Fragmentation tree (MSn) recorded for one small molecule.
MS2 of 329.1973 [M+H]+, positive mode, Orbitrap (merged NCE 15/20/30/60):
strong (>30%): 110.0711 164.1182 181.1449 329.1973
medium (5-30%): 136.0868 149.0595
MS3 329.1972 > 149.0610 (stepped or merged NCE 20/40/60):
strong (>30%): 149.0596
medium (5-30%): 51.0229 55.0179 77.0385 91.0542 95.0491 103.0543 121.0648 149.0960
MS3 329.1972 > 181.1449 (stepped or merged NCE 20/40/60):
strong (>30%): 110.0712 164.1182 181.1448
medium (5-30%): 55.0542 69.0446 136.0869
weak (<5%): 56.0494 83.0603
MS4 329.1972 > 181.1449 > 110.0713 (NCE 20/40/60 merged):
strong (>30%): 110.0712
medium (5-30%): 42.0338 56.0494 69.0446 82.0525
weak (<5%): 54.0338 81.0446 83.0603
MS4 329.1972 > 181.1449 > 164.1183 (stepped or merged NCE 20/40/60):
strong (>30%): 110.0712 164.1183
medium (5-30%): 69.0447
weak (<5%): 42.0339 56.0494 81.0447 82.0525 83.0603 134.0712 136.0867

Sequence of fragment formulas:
C18H25N4O2+ -(C9H8O2)-> C9H17N4+ -(C4H9N)-> C5H8N3+
C18H25N4O2+ -(C9H8O2)-> C9H17N4+ -(H3N)-> C9H14N3+
1. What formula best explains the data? C18H24N4O2
2. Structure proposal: CCc1ccc(O)c(C(=O)NC2CCN(c3nccn3C)CC2)c1
